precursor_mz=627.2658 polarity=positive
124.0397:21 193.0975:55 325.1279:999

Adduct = [2M+Na]+
Formula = C15H18N4O3
Precursor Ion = C30H36N8NaO6+
Smiles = C1CC(c2noc(C3CC3)n2)N(C(=O)c2ncoc2CC)C1
Instrument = Bruker timsTOF Pro 2
Collision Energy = 40 eV
Ccs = 243.2
